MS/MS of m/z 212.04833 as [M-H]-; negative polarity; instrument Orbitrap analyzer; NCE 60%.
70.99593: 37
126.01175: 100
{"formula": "C10H12ClNO2", "precursor_ion": "C10H11ClNO2-", "smiles": "CC(C)(Nc1ccc(Cl)cc1)C(=O)O"}
